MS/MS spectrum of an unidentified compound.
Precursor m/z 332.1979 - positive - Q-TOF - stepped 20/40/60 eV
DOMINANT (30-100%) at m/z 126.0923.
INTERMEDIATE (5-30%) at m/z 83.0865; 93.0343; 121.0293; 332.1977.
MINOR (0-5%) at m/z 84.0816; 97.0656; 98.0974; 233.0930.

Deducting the [M+H]+ adduct from the precursor gives 332.1979 - 1.0073 = 331.1906 Da.
Within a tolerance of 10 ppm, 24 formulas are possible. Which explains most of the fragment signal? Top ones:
C15H26FN3O4 -0.3 ppm, 100%
C11H25N9OS +1.0 ppm, 100%
C18H25N3O3 +3.1 ppm, 100%
C13H26ClN7O +5.7 ppm, 100%
C12H26N7O2P +6.2 ppm, 100%
Rather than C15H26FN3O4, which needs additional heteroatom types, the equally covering C18H25N3O3 is selected (+3.1 ppm, RDBE 8).
Observed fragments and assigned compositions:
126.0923 C7H12NO+, loss of C11H14N2O2
121.0293 C7H5O2+, loss of C11H21N3O
93.0343 C6H5O+, loss of C12H21N3O2
83.0865 C6H11+, loss of C12H15N3O3
Assigned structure O=C(c1cccc(O)c1)N1CCN(C(=O)N2CCC(C)CC2)CC1; molecular formula C18H25N3O3.
